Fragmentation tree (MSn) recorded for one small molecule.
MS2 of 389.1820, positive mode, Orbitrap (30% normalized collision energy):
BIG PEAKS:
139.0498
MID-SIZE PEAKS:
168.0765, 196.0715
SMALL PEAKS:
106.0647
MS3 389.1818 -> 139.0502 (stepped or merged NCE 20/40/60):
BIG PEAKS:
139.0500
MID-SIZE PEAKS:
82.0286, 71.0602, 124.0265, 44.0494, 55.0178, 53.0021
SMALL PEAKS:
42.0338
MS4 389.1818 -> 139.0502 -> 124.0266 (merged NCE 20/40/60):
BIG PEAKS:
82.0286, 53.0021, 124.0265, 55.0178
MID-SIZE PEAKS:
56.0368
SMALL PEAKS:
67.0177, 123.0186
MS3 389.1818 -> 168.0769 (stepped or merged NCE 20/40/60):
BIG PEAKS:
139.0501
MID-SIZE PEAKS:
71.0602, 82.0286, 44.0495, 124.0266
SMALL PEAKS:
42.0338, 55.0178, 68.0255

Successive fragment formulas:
C19H25N4O5+ -(C13H18N2O3)-> C6H7N2O2+ -(CH3)-> C5H4N2O2+
C19H25N4O5+ -(C12H15NO3)-> C7H10N3O2+
- Which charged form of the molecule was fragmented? [M+H]+
- What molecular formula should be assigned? C19H24N4O5
- SMILES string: C(=O)(OCCCC)c1ccc(NC(=O)CNC(=O)c2cn(C)nc2OC)cc1
